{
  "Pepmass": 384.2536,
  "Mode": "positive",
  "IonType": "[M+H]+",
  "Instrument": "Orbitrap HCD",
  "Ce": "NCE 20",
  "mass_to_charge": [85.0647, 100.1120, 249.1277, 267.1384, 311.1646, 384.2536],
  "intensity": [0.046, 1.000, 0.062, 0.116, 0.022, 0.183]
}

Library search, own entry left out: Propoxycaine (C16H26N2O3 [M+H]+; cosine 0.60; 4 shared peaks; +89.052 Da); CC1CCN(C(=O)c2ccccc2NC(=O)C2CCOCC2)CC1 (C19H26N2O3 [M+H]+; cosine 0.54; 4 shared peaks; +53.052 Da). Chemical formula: C24H33NO3. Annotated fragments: 267.1384 C18H19O2+, 249.1277 C18H17O+, 100.1120 C6H14N+, 85.0647 C5H9O+. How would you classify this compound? Benzenoids / Naphthalenes. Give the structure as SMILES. CCN(CC)CCOC(=O)C(Cc1cccc2ccccc12)CC1CCCO1.
